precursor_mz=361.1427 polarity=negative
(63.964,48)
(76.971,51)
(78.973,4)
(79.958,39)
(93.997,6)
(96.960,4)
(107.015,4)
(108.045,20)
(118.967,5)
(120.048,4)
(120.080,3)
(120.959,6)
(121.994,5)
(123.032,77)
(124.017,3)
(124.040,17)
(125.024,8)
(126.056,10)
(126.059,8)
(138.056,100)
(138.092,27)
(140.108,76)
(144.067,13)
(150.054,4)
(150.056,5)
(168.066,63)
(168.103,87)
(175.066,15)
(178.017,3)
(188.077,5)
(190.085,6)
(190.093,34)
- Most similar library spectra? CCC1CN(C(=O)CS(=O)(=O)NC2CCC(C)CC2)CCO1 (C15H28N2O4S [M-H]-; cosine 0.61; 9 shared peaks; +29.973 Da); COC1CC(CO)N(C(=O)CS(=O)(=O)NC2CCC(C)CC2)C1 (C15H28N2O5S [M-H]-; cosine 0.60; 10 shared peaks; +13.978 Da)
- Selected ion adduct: [M-H]-
- What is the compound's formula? C15H26N2O6S
- Proposed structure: C1CC(C)CCC1NS(=O)(=O)CC(=O)N1CCOC(CC(=O)O)C1
- MS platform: Bruker timsTOF Pro 2
- CE: 60 eV
- Collision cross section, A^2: 181.6
